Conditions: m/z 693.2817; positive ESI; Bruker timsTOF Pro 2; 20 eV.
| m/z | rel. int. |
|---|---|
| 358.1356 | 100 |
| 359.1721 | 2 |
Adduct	[2M+Na]+
Formula	C14H20F3N3O3
